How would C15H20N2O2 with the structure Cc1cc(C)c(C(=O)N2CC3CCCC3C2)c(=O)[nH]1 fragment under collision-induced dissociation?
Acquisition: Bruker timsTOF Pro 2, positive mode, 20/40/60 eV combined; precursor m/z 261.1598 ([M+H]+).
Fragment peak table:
93.058  3; 94.066  14; 112.113  13;
150.056  100; 261.160  14
